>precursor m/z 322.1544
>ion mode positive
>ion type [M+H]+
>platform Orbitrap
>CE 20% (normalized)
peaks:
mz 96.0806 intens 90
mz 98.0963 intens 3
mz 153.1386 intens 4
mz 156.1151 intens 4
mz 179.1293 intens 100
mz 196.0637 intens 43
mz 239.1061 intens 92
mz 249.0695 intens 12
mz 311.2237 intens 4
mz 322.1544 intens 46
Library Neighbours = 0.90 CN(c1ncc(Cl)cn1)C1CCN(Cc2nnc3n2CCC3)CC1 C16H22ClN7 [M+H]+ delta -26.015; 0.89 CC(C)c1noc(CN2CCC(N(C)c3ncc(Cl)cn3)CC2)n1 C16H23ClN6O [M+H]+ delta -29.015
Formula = C14H20ClN7
Fragments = 239.1061 C11H16ClN4+; 196.0637 C9H11ClN3+; 179.1293 C9H15N4+; 96.0806 C6H10N+
Smiles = CN(c1ncc(Cl)cn1)C1CCN(Cc2ncnn2C)CC1
